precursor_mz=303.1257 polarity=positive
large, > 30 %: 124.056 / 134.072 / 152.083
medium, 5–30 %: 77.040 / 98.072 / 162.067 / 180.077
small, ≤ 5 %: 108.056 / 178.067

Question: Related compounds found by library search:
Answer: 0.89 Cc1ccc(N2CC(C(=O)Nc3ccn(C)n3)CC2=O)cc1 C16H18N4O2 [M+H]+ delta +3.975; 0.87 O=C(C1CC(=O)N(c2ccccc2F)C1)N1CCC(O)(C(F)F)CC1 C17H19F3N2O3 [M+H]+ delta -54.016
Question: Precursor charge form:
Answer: [M+H]+
Question: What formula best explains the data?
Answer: C15H15FN4O2
Question: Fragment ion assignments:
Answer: 180.077 C8H10N3O2+, 124.056 C7H7FN+, 98.072 C4H8N3+
Question: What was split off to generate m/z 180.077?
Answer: C7H6FN
Question: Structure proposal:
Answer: Cn1ccc(NC(=O)C2CC(=O)N(c3ccccc3F)C2)n1
Question: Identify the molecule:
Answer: 1-(2-fluorophenyl)-N-(1-methyl-1H-pyrazol-3-yl)-5-oxopyrrolidine-3-carboxamide
Question: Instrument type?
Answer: Bruker timsTOF Pro 2
Question: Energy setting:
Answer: 40 eV
Question: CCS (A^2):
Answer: 169.3
